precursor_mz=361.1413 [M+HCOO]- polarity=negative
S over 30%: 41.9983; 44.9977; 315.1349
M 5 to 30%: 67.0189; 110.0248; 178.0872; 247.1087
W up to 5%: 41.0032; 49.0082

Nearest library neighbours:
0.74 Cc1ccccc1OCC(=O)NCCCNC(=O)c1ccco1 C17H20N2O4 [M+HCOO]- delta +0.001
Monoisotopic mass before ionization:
316.1423
Formula:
C17H20N2O4
Canonical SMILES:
CCCOc1cccc(C(=O)NCCNC(=O)c2ccco2)c1
Instrument:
Orbitrap ID-X, MSn scans merged into one pseudo-MS2
Energy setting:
stepped or merged NCE 15/20/40/60
